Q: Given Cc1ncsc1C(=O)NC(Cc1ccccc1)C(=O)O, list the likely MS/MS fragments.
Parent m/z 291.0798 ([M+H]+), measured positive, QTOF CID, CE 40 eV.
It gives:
strong, over 30% at m/z 126.0014 [C5H4NOS+]	100.0220 [C4H6NS+]	120.0813 [C8H10N+]	245.0752 [C13H13N2OS+].
medium, 5 to 30% at m/z 99.0143 [C4H5NS+]	98.0064 [C4H4NS+]	73.0116	70.9957	103.0548 [C8H7+]	153.0122 [C6H5N2OS+].
weak, up to 5% at m/z 128.0503 [C9H6N+]	218.0638.
Ion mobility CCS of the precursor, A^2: 166.9
